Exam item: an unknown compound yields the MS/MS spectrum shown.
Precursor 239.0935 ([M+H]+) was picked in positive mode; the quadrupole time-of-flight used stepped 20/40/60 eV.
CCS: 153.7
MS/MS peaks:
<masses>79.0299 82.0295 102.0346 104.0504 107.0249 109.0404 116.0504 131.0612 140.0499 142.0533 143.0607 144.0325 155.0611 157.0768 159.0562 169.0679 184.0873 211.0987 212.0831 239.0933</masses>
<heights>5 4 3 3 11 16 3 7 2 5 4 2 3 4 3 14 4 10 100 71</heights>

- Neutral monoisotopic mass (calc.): 238.0855
- Best-matching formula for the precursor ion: C13H11N4O+
- Assign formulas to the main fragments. 212.0831 C12H10N3O+, 109.0404 C5H5N2O+, 107.0249 C5H3N2O+
- Annotate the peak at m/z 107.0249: C5H3N2O+
- What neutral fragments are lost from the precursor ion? CHN (hydrogen cyanide) to 212.0831
- Give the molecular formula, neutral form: C13H10N4O
- RDBE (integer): 11
- Functional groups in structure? amide, nitrile, benzene ring, pyrimidine
- What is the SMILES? CN(C(=O)c1cncnc1)c1ccccc1C#N
